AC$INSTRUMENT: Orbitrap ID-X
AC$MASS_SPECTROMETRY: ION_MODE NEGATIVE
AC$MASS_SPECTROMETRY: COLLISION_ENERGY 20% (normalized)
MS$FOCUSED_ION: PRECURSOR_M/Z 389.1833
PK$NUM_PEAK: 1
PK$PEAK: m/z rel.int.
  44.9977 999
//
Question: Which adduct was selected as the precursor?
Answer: [M+HCOO]-
Question: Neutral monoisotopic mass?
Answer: 344.1848
Question: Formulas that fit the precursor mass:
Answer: C18H24N4O3 (+0.7 ppm), C11H24N10OS (-1.2 ppm), C16H29N2O4P (-4.1 ppm), C13H24F4N4O2 (+4.5 ppm); 22 CHNOPSFCl formulas within 5 ppm
Question: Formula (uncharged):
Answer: C18H24N4O3
Question: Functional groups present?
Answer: amide
Question: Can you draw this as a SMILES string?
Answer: Cc1nc(-c2noc(C3CCC(NC(=O)C4CCCC4)CC3)n2)co1
